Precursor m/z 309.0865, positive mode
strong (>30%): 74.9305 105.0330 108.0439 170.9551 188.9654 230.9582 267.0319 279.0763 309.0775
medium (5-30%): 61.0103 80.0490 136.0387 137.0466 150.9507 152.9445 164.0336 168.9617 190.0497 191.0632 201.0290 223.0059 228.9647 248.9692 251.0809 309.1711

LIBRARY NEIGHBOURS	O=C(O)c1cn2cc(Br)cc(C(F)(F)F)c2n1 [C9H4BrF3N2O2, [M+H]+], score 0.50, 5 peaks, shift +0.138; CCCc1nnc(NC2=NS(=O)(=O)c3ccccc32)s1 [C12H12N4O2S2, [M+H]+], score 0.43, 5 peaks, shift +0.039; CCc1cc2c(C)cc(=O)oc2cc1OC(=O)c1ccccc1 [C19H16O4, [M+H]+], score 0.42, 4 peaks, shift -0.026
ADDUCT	[M+H]+
FORMULA	C17H12N2O4
PRECURSOR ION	C17H13N2O4+
FRAGMENTS	279.0763 C16H11N2O3+, 137.0466 C7H7NO2+, 108.0439 C6H6NO+, 105.0330 C7H5O+, 80.0490 C5H6N+
NAME	N-(1,3-benzodioxol-5-yl)-5-phenyl-1,2-oxazole-3-carboxamide
SMILES	c1c(C(=O)Nc2ccc3c(c2)OCO3)noc1-c1ccccc1
INSTRUMENT	Orbitrap ID-X
COLLISION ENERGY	NCE 20/30/60 merged
